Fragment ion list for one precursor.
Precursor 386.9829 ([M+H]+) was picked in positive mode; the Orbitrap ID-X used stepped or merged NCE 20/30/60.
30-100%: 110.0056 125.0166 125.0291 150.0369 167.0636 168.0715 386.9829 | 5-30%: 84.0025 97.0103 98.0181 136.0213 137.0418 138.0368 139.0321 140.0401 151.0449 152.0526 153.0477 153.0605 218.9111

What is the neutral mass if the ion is [M+H]+? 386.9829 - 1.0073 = 385.9756 Da.
Allowing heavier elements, C14H15BrN2O2S2 fits at -0.5 ppm (RDBE 8).
What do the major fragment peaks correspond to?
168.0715 C8H12N2S+, loss of C6H4BrO2S
167.0636 C8H11N2S+, loss of C6H5BrO2S
153.0605 C8H11NS+, loss of C6H5BrNO2S
152.0526 C8H10NS+, loss of C6H6BrNO2S
150.0369 C8H8NS+, loss of C6H8BrNO2S
137.0418 C8H9S+, loss of C6H7BrN2O2S
125.0166 C5H5N2S+, loss of C9H11BrO2S
110.0056 C5H4NS+, loss of C9H12BrNO2S
84.0025 C4H4S+, loss of C10H12BrN2O2S
The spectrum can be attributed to 4-bromo-N'-[2-methyl-1-(2-thienyl)propylidene]benzenesulfonohydrazide, C14H15BrN2O2S2, CC(C)C(=NNS(=O)(=O)c1ccc(Br)cc1)c1cccs1.
